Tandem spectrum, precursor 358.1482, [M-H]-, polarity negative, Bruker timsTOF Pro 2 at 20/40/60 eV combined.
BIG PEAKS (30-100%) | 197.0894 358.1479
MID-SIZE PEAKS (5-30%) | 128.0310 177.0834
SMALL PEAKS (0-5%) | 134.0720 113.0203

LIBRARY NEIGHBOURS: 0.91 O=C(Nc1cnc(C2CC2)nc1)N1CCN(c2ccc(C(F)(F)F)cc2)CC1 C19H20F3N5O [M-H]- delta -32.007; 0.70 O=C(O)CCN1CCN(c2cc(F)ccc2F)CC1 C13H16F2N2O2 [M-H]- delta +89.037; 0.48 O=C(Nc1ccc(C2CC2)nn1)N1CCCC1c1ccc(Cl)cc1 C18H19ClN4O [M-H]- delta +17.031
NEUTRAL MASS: 359.1558
CANDIDATE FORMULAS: C18H19F2N5O (-0.8 ppm), C12H29N3O5S2 (+1.7 ppm), C14H28Cl2FN3O2 (+3.4 ppm), C18H24F3NOS (+6.7 ppm), C16H25NO8 (-7.1 ppm); 62 CHNOPSFCl formulas within 10 ppm
FORMULA: C18H19F2N5O
PRECURSOR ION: C18H18F2N5O-
SMILES: O=C(Nc1cnc(C2CC2)nc1)N1CCN(c2cc(F)ccc2F)CC1
NAME: N-(2-cyclopropylpyrimidin-5-yl)-4-(2,5-difluorophenyl)piperazine-1-carboxamide
